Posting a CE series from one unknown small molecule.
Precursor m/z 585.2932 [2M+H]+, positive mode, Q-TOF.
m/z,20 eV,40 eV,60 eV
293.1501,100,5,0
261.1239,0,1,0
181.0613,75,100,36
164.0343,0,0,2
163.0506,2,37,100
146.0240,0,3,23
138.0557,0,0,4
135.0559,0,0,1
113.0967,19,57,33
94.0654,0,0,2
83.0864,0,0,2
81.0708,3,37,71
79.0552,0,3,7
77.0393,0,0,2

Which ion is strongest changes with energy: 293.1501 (C15H21N2O4+) at the low end, 163.0506 (C8H7N2O2+) at the high end.
What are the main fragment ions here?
293.1501 C15H21N2O4+; 181.0613 C8H9N2O3+; 163.0506 C8H7N2O2+; 146.0240 C8H4NO2+; 113.0967 C7H13O+; 81.0708 C6H9+
Chemical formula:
C15H20N2O4
Give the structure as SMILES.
COC1CCCCC1OC(=O)c1cccc(NC(N)=O)c1
